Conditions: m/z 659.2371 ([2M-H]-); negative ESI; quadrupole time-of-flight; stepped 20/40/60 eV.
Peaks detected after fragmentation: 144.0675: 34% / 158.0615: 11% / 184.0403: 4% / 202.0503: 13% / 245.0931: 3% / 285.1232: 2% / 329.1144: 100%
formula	C17H18N2O5
smiles	O=C(O)CC1CN(C(=O)Cc2coc(-c3ccccc3)n2)CCO1
